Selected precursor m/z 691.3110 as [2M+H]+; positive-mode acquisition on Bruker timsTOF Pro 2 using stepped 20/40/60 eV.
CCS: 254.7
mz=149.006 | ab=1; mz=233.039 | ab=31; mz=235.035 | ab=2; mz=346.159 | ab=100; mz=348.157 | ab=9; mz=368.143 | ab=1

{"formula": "C18H23N3O2S", "groups": "amide, thioether, benzene ring, pyrrolidine", "smiles": "Cc1noc(CSc2ccc(C(=O)N3CCCC3C(C)C)cc2)n1"}
